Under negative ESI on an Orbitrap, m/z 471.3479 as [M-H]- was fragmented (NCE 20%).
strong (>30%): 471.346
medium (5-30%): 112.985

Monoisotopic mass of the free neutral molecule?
472.3553
Formulas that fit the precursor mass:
C30H48O4 (-0.2 ppm), C28H50F2OS (+0.3 ppm), C31H44N4 (-3.0 ppm), C28H53FS2 (-4.4 ppm), C28H47F3O2 (+5.0 ppm); 18 CHNOPSFCl formulas within 5 ppm
Empirical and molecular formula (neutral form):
C30H48O4
